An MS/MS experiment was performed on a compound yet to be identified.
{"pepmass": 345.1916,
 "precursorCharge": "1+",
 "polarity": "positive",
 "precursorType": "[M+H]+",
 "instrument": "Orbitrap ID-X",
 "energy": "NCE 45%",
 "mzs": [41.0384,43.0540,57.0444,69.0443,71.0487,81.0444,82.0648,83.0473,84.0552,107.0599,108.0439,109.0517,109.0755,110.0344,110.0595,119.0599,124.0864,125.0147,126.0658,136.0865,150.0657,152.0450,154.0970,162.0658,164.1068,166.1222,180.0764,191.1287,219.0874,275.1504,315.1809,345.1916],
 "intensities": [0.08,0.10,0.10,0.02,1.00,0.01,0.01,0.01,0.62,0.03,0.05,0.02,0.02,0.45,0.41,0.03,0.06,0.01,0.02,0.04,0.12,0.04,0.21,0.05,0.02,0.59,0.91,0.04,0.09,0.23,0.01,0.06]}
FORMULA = C18H24N4O3
GROUPS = urea; benzene ring; pyrazole
SMILES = CCCCOc1ccc(NC(=O)Nc2cnn(C3CCOC3)c2)cc1
